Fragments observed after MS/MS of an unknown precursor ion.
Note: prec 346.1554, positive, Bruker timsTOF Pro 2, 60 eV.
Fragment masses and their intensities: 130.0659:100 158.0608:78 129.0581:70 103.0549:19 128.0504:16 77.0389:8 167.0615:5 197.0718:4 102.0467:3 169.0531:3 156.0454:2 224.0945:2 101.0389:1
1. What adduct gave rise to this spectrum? [M+H]+
2. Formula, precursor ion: C21H20N3O2+
3. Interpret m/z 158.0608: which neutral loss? C11H12N2O
4. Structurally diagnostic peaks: 77.0389 = phenyl
5. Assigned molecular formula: C21H19N3O2
6. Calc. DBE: 14
7. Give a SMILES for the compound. O=C(Nc1ccccc1)C1CCCN1C(=O)c1cccc2ncccc12
